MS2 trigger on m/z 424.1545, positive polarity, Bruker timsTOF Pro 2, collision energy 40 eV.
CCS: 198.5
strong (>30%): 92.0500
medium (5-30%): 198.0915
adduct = [M+H]+
formula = C22H22ClN5O2
fragments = 198.0915 C13H12NO+, 92.0500 C6H6N+
smiles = O=C(NCc1ccc(OCc2cccnc2)cc1)c1nc(N2CCCC2)ncc1Cl
